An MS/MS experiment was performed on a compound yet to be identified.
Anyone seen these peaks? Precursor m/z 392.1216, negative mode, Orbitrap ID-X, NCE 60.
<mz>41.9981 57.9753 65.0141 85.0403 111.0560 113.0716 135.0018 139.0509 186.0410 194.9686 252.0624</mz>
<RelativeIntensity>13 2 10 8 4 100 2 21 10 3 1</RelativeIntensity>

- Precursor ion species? [M-H]-
- Empirical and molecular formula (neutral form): C17H23N5O2S2
- Proposed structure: O=C(Nc1nc(C)c(-c2csc(C(C)(C)C)n2)s1)N1CCCC1C(N)=O
